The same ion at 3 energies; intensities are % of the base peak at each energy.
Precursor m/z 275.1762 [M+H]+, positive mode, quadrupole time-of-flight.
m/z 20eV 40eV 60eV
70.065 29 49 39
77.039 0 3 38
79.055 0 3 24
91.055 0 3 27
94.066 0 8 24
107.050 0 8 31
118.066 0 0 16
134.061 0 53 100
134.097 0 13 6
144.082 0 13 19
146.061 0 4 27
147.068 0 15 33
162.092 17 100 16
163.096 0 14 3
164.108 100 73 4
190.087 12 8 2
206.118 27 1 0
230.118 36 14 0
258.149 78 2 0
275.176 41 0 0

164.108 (C10H14NO+) is most intense at low collision energy but is overtaken by 134.061 (C8H8NO+) at high collision energy.
Q: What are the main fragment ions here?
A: 258.149 C16H20NO2+; 230.118 C14H16NO2+; 206.118 C12H16NO2+; 190.087 C11H12NO2+; 164.108 C10H14NO+; 162.092 C10H12NO+; 147.068 C9H9NO+; 146.061 C9H8NO+
Q: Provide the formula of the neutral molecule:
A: C16H22N2O2
Q: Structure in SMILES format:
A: Cc1ccc2c(c1)OC(C)CN2C(=O)CC1(N)CCC1
